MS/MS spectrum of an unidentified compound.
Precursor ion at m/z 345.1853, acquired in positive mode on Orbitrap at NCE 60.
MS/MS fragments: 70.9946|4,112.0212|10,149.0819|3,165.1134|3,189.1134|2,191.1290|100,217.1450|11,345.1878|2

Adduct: [M+H]+
Neutral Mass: 344.1783
Formula: C17H24N6S
Groups: aniline nitrogen, piperazine, pyrimidine
Smiles: CC(C)(C)c1nc2c(c(N3CCN(c4cnsn4)CC3)n1)CCC2
